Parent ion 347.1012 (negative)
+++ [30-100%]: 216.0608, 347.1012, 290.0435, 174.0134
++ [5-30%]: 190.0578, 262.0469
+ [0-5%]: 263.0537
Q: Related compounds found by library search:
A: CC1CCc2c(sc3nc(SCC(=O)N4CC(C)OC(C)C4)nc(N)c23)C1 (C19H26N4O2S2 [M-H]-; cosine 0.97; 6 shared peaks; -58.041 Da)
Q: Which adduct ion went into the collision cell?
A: [M-H]-
Q: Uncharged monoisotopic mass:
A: 348.1079
Q: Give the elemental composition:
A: C16H20N4OS2
Q: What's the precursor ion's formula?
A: C16H19N4OS2-
Q: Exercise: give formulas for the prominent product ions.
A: 290.0435 C13H12N3OS2-; 262.0469 C12H12N3S2-; 216.0608 C11H10N3S-; 190.0578 C10H10N2S-; 174.0134 C8H4N3S-
Q: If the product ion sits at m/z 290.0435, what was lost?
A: C3H7N
Q: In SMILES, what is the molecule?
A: CC1CCc2c(sc3nc(SCC(=O)N4CCC4)nc(N)c23)C1
Q: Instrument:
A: Bruker timsTOF Pro 2
Q: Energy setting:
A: stepped 20/40/60 eV
Q: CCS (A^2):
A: 186.2
